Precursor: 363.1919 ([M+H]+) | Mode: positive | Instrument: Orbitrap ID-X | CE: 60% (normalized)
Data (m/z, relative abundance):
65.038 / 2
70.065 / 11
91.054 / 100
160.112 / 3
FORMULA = C19H26N2O5
NAME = Prolylleucine
SMILES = CC(C)CC(NC(=O)C1CCCN1C(=O)OCc1ccccc1)C(=O)O
